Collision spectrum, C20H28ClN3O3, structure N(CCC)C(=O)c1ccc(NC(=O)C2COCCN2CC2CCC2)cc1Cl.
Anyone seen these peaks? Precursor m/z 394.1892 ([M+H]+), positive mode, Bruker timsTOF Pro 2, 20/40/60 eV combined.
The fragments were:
86.061 236 C4H8NO+
154.006 34 C7H5ClNO+
154.124 999 C9H16NO+
213.080 52 C10H14ClN2O+
394.190 551 C20H29ClN3O3+
